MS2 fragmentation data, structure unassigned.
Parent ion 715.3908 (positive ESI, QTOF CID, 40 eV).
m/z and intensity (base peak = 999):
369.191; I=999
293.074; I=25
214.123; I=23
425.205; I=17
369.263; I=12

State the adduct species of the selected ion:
[2M+Na]+
Determine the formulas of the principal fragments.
369.191 C18H26N4NaO3+
Write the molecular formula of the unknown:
C18H26N4O3
Calculate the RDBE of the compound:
8
Contained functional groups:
ester, amide, piperidine, pyrazole
Structure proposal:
CCOC(=O)c1c[nH]n(C2CCN(C(=O)C3=CCCCC3)CC2)c1=N
